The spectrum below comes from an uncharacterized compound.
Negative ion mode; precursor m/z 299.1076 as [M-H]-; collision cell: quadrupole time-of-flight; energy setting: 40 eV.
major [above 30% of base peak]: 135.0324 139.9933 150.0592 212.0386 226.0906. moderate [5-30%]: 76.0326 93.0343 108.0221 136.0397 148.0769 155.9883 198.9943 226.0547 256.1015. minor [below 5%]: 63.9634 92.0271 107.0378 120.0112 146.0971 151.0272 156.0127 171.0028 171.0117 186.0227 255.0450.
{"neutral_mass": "300.1144", "precursor_ion": "C13H19N2O4S-", "fragments": "256.1015 C12H18NO3S-; 226.0906 C11H16NO2S-; 226.0547 C10H12NO3S-; 198.9943 C7H5NO4S-; 150.0592 C5H12NO2S-; 139.9933 C6H4O2S-; 135.0324 C7H5NO2-; 76.0326 C6H4-", "neutral_losses": "CHNO (isocyanic acid) to 256.1015", "formula": "C13H20N2O4S", "smiles": "CCC(C)(C)NS(=O)(=O)c1ccc(OC)c(C(N)=O)c1"}
